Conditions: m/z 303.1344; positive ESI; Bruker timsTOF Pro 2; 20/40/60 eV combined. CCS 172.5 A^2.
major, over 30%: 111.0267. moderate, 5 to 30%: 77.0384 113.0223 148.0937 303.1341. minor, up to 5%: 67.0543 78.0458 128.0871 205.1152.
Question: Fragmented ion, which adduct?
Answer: [M+H]+
Question: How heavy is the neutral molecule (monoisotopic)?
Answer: 302.1264
Question: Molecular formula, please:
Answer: C14H20F2N2OS
Question: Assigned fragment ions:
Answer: 148.0937 C7H12F2N+; 111.0267 C6H7S+
Question: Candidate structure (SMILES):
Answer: Cc1ccsc1CNC(=O)CN1CCC(F)(F)C(C)C1
